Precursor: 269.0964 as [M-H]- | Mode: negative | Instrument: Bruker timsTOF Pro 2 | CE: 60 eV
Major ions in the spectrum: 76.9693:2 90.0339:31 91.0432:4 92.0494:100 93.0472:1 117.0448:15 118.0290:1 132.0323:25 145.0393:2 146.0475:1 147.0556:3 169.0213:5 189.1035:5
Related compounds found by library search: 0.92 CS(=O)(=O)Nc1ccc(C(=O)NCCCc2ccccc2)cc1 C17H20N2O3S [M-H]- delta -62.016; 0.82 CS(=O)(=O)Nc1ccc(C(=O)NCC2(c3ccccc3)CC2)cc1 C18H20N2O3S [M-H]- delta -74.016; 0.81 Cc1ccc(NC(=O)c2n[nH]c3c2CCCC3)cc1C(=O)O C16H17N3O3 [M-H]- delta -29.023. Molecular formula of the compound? C12H18N2O3S. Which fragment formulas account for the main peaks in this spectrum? 189.1035 C11H13N2O-; 169.0213 C7H7NO2S-; 132.0323 C7H4N2O-; 117.0448 C7H5N2-; 92.0494 C6H6N-; 91.0432 C6H5N-; 90.0339 C6H4N-. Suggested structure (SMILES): CC(C)CNC(=O)c1ccc(NS(C)(=O)=O)cc1.
